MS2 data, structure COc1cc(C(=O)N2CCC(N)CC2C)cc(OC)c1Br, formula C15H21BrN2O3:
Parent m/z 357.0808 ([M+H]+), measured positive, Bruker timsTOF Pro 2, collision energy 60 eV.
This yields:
154.9498 999 C6H4Br+
184.9242 900
199.9477 794 C7H5BrO2+
169.9369 463 C6H3BrO+
156.9289 407
108.0575 326 C7H8O+
186.9760 264 C7H8BrO+
146.9446 233
78.0468 175 C6H6+
79.0543 156 C6H7+
171.9528 148 C6H5BrO+
214.9713 124 C8H8BrO2+
242.9672 113 C9H8BrO3+
77.0394 101 C6H5+
93.0344 99 C6H5O+
76.0312 66
CCS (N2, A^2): 177.9
